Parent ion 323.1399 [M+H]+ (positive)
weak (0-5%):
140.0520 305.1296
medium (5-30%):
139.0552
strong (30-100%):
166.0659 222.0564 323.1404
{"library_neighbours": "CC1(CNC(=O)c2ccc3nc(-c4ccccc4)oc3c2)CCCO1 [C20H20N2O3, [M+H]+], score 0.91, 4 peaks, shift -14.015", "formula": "C19H18N2O3", "smiles": "O=C(c1ccc2nc(-c3ccccc3)oc2c1)N1CCC(O)CC1", "instrument": "Bruker timsTOF Pro 2", "collision_energy": "stepped 20/40/60 eV", "ccs": "182.4"}
